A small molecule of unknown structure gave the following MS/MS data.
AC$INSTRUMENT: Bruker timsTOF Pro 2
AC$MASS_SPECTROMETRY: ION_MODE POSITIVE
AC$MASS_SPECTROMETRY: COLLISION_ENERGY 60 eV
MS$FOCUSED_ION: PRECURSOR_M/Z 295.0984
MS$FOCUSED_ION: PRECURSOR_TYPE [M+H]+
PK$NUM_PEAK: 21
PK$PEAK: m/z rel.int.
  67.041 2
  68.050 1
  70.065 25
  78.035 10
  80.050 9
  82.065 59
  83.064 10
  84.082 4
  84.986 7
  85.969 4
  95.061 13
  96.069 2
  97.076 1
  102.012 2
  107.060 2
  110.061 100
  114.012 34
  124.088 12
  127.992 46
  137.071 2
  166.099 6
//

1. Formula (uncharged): C11H14N6O2S
2. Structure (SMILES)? Cc1nc(C2CCCN2CC(=O)Nc2nncs2)no1
